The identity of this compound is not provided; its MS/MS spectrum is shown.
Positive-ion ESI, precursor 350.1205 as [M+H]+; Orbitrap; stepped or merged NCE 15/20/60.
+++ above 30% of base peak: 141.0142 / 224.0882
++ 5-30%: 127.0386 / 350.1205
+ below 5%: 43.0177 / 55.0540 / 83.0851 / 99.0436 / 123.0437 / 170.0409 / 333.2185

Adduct [M+H]+ -> M = 350.1205 - 1.0073 = 349.1132 Da
Formula: C18H17F2NO4, +1.9 ppm, RDBE 10 (one of 39 candidates at 5 ppm).
Sub-formulas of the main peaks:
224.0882 C12H12F2NO+, loss of C6H6O3
170.0409 C8H6F2NO+, loss of C10H12O3
141.0142 C7H3F2O+, loss of C11H15NO3
127.0386 C6H7O3+, loss of C12H11F2NO
Parts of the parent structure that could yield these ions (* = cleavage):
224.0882 *C1CCN(C(=O)c2c(F)cccc2F)CC1
141.0142 *C(=O)c1c(F)cccc1F
127.0386 *Oc1cc(C)oc(=O)c1
So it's Cc1cc(OC2CCN(C(=O)c3c(F)cccc3F)CC2)cc(=O)o1, which fits C18H17F2NO4.
